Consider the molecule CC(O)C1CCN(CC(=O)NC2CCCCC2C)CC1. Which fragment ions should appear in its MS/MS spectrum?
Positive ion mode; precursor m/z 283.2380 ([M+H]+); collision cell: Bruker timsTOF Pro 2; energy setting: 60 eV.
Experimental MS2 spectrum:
#mass,Abundance
124.113,100
142.124,75
109.089,39
97.066,38
81.071,38
79.056,31
140.108,29
94.066,28
96.081,27
108.082,21
95.074,21
122.097,13
CCS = 177.2
